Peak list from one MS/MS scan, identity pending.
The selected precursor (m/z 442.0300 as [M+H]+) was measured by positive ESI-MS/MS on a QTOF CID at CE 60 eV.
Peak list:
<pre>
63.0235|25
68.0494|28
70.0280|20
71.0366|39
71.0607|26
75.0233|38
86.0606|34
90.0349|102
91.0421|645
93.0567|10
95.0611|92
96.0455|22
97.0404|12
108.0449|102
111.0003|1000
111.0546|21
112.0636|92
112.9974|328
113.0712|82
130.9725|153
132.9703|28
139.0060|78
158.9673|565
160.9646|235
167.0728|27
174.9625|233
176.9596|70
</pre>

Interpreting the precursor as [M+H]+ gives M = 442.0300 - 1.0073, i.e. 441.0227 Da.
Mass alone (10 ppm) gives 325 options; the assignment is C17H16ClN3O5S2, error +1.7 ppm, RDBE 11.
So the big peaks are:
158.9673 C6H4ClOS+, loss of C11H13N3O4S
111.0003 C6H4Cl+, loss of C11H13N3O5S2
95.0611 C5H7N2+, loss of C12H10ClNO5S2
91.0421 C6H5N+, loss of C11H12ClN2O5S2
90.0349 C6H4N+, loss of C11H13ClN2O5S2
Here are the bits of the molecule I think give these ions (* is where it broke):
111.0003 *c1ccc(Cl)cc1
91.0421 *Nc1ccc(*)cc1
90.0349 *Nc1ccc(*)cc1
Match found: C17H16ClN3O5S2 / Cc1noc(NS(=O)(=O)c2ccc(NS(=O)(=O)c3ccc(Cl)cc3)cc2)c1C
